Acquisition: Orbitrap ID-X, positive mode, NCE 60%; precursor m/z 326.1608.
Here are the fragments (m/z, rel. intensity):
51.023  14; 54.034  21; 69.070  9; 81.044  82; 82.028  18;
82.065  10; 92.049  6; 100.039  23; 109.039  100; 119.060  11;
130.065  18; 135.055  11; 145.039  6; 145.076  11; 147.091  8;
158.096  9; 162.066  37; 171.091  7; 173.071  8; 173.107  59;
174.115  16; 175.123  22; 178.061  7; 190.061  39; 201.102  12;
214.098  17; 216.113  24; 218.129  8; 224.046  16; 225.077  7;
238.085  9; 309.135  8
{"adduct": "[M+H]+", "formula": "C17H19N5O2", "smiles": "NC(=O)c1ccc(N2CCCCC2)c(NC(=O)c2ccnnc2)c1"}
